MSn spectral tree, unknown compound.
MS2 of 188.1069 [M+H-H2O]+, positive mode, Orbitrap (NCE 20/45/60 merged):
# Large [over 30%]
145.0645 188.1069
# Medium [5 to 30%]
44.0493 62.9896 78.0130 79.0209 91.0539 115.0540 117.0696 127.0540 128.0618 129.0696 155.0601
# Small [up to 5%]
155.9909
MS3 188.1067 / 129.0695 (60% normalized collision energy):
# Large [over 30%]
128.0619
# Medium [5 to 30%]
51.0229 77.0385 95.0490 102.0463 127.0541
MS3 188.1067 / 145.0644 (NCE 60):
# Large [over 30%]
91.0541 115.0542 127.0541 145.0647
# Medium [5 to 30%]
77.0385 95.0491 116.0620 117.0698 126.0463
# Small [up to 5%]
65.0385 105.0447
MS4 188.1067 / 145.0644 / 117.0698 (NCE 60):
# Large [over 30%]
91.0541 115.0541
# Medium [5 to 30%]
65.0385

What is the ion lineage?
C12H14NO+, minus C2H5NO gives C10H9+
C12H14NO+, minus C2H5N gives C10H9O+, minus CO gives C9H9+
Q: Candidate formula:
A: C12H15NO2
Q: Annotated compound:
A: 1-methyl-4-phenylpyrrolidine-3-carboxylic acid
Q: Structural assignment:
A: CN1CC(C(=O)O)C(c2ccccc2)C1
